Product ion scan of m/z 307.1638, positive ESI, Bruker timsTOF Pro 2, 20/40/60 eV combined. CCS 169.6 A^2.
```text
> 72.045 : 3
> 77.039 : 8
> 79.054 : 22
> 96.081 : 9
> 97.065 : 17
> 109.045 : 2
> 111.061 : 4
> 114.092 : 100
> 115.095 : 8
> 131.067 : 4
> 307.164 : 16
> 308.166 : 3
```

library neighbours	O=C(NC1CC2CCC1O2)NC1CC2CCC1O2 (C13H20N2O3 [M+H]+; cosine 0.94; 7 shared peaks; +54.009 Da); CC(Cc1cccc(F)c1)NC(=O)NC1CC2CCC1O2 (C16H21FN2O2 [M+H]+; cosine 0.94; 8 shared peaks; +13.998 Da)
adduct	[M+H]+
neutral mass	306.1555
formula	C14H21F3N2O2
smiles	O=C(NC1CCCC(C(F)(F)F)C1)NC1CC2CCC1O2
name	3-{7-oxabicyclo[2.2.1]heptan-2-yl}-1-[3-(trifluoromethyl)cyclohexyl]urea
